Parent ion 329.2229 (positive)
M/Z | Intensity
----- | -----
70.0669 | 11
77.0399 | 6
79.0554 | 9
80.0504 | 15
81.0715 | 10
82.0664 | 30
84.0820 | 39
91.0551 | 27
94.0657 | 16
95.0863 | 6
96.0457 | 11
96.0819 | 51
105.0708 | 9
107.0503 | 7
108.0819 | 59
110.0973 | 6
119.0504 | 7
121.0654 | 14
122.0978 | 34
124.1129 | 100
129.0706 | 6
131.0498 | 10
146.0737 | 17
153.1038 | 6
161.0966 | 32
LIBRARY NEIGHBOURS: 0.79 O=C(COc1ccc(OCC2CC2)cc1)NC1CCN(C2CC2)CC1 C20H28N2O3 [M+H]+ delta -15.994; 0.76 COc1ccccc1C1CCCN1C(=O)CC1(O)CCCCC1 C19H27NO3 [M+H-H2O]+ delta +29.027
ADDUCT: [M+H]+
NEUTRAL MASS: 328.2151
CANDIDATE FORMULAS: C15H31F3N2S (-1.2 ppm), C20H28N2O2 (+1.7 ppm), C19H33ClO2 (-3.9 ppm), C15H28F4N2O (+5.6 ppm); 19 CHNOPSFCl formulas within 10 ppm
FORMULA: C20H28N2O2
DIAGNOSTIC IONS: 91.0551 = benzyl/tropylium; 84.0820 = tetrahydropyridinium (piperidine type)
SMILES: O=C(COc1cccc2c1CCCC2)NC1CCN(C2CC2)CC1
INSTRUMENT: Bruker timsTOF Pro 2
COLLISION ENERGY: 60 eV
CCS: 187.1
